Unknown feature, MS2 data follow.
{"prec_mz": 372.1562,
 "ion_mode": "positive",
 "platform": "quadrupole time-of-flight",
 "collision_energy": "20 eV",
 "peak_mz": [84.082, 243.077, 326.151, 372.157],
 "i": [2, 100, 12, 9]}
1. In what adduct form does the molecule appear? [M+H]+
2. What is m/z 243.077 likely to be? C13H11N2O3+
3. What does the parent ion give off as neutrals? CH2O2 (formic acid (or H2O + CO)) to 326.151
4. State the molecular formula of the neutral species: C19H21N3O5
5. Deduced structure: C1CCCN(C(=O)c2cccc(NC(=O)c3oc(C)nc3C)c2)C1C(=O)O
